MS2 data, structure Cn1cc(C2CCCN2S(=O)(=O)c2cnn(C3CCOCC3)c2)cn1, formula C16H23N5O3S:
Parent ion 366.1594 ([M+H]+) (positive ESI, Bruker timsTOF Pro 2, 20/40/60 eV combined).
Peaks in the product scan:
70.066 7
85.066 3
95.061 5
108.056 4
121.077 6
122.074 5
123.080 3
130.992 18
135.093 3
150.103 4
200.050 15
215.049 40
282.103 8
284.107 41
366.160 100
CCS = 194.4
